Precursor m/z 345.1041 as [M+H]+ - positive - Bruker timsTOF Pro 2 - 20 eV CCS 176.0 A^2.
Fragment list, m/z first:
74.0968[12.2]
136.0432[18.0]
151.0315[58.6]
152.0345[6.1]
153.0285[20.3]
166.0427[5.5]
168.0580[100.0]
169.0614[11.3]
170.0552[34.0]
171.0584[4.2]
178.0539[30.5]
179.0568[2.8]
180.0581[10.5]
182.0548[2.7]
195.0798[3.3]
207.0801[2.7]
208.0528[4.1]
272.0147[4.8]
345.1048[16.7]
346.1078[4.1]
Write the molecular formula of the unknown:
C15H21ClN2O3S
Which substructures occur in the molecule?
amide, sulfonamide, benzene ring, aryl chloride
Best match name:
N-[2-(3-chlorophenyl)cyclopropyl]-2-(diethylsulfamoyl)acetamide
Structural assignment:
N(C(=O)CS(=O)(=O)N(CC)CC)C1CC1c1cccc(Cl)c1
